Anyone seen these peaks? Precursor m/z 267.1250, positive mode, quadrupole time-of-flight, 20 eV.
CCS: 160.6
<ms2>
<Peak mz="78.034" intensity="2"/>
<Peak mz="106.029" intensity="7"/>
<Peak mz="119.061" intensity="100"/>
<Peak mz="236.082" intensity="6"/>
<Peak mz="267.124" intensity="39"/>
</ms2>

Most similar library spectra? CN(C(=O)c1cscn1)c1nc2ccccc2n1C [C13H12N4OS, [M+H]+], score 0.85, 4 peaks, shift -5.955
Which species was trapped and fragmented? [M+H]+
Which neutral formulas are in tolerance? C14H19ClN2O (-3.3 ppm), C15H14N4O (+3.6 ppm), C12H20F2O2S (+9.5 ppm), C12H24ClO2P (-9.5 ppm); 20 CHNOPSFCl formulas within 10 ppm
Neutral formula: C15H14N4O
Predicted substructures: amide, benzene ring, pyridine, imidazole
Tentative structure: CN(C(=O)c1cccnc1)c1nc2ccccc2n1C
Best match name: N-methyl-N-(1-methyl-1H-1,3-benzodiazol-2-yl)pyridine-3-carboxamide
